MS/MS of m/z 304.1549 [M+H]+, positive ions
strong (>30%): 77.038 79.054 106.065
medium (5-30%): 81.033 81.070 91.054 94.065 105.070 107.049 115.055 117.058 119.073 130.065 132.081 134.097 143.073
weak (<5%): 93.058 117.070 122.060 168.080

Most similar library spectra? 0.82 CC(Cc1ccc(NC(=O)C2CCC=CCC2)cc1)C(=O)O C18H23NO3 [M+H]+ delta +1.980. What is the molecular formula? C17H21NO4. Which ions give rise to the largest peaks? 132.081 C9H10N+, 117.058 C8H7N+, 115.055 C9H7+, 106.065 C7H8N+, 105.070 C8H9+, 81.033 C5H5O+, 79.054 C6H7+, 77.038 C6H5+. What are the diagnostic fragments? 91.054 = benzyl/tropylium, 77.038 = phenyl. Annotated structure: CC(Cc1ccc(NC(=O)C2CC3CCC2O3)cc1)C(=O)O. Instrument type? Bruker timsTOF Pro 2. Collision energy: 60 eV. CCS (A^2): 176.8.
